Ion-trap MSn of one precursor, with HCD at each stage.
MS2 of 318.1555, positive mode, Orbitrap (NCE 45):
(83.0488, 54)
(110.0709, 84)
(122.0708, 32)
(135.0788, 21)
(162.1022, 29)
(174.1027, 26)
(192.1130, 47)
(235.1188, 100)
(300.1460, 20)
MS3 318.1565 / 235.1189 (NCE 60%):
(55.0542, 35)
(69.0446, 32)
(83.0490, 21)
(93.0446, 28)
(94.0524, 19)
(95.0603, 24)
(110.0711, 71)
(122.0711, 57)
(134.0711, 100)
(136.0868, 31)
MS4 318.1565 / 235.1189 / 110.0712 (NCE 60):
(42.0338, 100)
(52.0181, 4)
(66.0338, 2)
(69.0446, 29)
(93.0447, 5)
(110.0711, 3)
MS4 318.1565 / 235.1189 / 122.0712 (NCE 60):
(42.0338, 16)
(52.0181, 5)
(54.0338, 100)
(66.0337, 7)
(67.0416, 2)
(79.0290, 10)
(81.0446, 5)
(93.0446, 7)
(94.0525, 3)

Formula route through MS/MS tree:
C15H20N5O3+, minus C4H5NO gives C11H15N4O2+, minus C6H7NO2 gives C5H8N3+
C15H20N5O3+, minus C4H5NO gives C11H15N4O2+, minus C5H7NO2 gives C6H8N3+
- What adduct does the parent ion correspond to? [M+H]+
- Which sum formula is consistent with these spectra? C15H19N5O3
- Propose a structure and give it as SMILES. Cc1nccc(NC2COCCC2NC(=O)c2cc(C)on2)n1
